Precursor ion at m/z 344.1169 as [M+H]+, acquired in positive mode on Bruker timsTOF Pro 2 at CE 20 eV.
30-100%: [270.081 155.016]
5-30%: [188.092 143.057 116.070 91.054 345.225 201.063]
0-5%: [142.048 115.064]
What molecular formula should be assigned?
C15H21NO6S
Can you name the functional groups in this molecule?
ester, sulfonamide, benzene ring
Please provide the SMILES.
CCOC(=O)C(C(=O)OCC)N(C)S(=O)(=O)c1ccc(C)cc1
